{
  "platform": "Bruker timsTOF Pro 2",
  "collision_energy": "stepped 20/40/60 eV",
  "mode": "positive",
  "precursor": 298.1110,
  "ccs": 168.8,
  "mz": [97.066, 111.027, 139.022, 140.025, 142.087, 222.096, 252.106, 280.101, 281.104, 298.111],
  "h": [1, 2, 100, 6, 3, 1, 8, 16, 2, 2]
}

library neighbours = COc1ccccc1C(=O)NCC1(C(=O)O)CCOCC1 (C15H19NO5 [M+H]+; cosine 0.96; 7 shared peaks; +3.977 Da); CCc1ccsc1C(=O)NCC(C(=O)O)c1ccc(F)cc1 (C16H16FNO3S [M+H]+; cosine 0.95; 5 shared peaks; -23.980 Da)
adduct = [M+H]+
neutral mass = 297.1035
formula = C14H19NO4S
precursor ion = C14H20NO4S+
smiles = Cc1cc(C(=O)NCC2(C(=O)O)CCOCC2)sc1C
